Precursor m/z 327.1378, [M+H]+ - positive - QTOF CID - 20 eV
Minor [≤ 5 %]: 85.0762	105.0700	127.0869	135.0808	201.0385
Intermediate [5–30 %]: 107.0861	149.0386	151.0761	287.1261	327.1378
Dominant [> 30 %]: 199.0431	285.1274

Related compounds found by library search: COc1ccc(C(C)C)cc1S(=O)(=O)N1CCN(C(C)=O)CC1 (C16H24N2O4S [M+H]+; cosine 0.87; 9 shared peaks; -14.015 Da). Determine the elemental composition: C15H22N2O4S. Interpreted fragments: 285.1274 C13H21N2O3S+, 199.0431 C9H11O3S+, 135.0808 C9H11O+, 127.0869 C6H11N2O+, 107.0861 C8H11+. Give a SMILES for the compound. COc1cc(C)c(C)cc1S(=O)(=O)N1CCN(C(C)=O)CC1.
